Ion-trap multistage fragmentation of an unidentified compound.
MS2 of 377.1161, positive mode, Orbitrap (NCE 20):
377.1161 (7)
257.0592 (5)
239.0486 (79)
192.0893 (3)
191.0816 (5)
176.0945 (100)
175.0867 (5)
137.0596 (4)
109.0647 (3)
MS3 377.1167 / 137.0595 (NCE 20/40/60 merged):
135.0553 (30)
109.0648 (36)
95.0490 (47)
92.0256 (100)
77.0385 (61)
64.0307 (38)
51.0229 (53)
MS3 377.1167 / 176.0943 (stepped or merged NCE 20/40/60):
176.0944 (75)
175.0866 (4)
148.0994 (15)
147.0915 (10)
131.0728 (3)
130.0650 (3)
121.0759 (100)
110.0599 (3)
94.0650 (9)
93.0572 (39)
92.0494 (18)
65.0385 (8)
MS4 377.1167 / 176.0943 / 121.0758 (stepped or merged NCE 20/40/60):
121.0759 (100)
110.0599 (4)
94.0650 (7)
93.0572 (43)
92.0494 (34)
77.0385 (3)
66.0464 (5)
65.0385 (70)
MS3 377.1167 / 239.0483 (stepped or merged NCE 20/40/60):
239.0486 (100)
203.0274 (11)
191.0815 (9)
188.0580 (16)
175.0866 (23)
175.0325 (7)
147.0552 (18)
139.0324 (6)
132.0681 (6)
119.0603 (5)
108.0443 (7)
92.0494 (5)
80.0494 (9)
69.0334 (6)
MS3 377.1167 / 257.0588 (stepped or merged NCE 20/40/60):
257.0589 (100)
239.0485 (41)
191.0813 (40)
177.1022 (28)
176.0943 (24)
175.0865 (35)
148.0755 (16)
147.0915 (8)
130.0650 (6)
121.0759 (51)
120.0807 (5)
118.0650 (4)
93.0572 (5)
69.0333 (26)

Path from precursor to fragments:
C18H21N2O5S+, minus C10H12N2O3S gives C8H9O2+
C18H21N2O5S+, minus C8H9O4S gives C10H12N2O+, minus C3H3O gives C7H9N2+
C18H21N2O5S+, minus C8H10O2 gives C10H11N2O3S+
Question: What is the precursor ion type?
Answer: [M+H]+
Question: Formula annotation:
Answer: C18H20N2O5S
Question: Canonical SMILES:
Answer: COc1ccc(OC)c(S(=O)(=O)Nc2cccc(N3CCCC3=O)c2)c1
